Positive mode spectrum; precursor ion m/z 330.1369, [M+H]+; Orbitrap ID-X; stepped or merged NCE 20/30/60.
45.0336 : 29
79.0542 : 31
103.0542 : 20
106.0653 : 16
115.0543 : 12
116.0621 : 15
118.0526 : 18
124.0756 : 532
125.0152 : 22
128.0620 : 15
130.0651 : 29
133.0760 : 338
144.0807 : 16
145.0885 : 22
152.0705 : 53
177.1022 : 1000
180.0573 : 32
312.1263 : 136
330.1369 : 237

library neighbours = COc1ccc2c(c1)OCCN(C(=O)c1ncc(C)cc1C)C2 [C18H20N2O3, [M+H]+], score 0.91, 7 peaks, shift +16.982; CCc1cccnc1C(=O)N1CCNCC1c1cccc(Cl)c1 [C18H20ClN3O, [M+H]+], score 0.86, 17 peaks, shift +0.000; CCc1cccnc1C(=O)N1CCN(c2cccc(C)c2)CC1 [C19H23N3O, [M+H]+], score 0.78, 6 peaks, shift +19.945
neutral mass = 329.1295
formula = C18H20ClN3O
fragments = 312.1263 C18H19ClN3+, 180.0573 C10H11ClN+, 177.1022 C10H13N2O+, 133.0760 C8H9N2+, 79.0542 C6H7+
smiles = O=C(c1cc(CC)ccn1)N1CCNC(c2ccc(Cl)cc2)C1
